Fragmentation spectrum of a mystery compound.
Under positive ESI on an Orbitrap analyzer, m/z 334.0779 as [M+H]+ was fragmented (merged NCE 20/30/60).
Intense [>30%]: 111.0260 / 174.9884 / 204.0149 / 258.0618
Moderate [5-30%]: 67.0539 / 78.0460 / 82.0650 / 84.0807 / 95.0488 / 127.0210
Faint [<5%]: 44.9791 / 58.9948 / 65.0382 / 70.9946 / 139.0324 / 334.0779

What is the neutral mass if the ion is [M+H]+? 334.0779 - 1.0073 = 333.0706 Da.
Accurate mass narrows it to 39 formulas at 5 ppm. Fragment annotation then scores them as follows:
C11H13F2N5O3S -0.3 ppm, 99%
C13H19NO5S2 +0.5 ppm, 97%
C10H15ClF3N3O4 +0.9 ppm, 79%
C12H17FN3O3PS -1.8 ppm, 87%
C14H12FN5O2S +3.2 ppm, 99%
Rather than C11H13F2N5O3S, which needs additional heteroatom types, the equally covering C13H19NO5S2 is selected (+0.5 ppm, RDBE 5).
My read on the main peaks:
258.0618 C11H16NO2S2+, loss of C2H4O3
204.0149 C7H10NO2S2+, loss of C6H10O3
174.9884 C6H7O2S2+, loss of C7H13NO3
111.0260 C6H7S+, loss of C7H13NO5S
95.0488 C6H7O+, loss of C7H13NO4S2
82.0650 C5H8N+, loss of C8H12O5S2
67.0539 C5H7+, loss of C8H13NO5S2
Likely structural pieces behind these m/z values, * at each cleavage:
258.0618 *C1CCN(S(=O)(=O)c2cc(C)sc2C)CC1
174.9884 *S(=O)(=O)c1cc(C)sc1C
111.0260 *c1cc(C)sc1C
82.0650 *C1CCN(*)CC1
The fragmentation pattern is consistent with Cc1cc(S(=O)(=O)N2CCC(OCC(=O)O)CC2)c(C)s1, formula C13H19NO5S2.
